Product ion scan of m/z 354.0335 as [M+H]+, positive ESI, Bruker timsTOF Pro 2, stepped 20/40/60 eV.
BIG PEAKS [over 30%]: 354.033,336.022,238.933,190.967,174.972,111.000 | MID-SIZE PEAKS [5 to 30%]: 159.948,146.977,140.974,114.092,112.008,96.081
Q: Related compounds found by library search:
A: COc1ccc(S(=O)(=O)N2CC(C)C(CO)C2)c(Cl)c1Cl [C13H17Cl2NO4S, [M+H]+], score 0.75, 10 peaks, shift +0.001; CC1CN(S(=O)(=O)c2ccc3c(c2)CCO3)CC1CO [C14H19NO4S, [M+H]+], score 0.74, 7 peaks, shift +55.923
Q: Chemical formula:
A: C13H17Cl2NO4S
Q: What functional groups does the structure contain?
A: alcohol; methoxy; sulfonamide; benzene ring; pyrrolidine; aryl chloride
Q: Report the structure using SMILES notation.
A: COc1cc(Cl)c(S(=O)(=O)N2CC(C)C(CO)C2)cc1Cl
